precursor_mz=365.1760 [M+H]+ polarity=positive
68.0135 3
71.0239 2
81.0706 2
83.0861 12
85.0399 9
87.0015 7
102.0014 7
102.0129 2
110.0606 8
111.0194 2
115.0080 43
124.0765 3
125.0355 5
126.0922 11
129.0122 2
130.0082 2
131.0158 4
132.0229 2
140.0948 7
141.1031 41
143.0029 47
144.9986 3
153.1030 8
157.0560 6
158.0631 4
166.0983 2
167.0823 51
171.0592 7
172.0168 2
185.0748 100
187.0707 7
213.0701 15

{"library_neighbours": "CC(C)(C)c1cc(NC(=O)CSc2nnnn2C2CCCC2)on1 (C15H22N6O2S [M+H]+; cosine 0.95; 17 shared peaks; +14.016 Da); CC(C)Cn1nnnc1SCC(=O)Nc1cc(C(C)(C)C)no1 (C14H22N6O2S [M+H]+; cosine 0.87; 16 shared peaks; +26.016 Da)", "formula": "C16H24N6O2S", "groups": "amide, thioether", "smiles": "CC(C)(C)c1cc(NC(=O)CSc2nnnn2C2CCCCC2)on1", "name": "N-(3-tert-butyl-1,2-oxazol-5-yl)-2-[(1-cyclohexyl-1H-1,2,3,4-tetrazol-5-yl)sulfanyl]acetamide", "instrument": "Bruker timsTOF Pro 2", "collision_energy": "40 eV", "ccs": "197.6"}
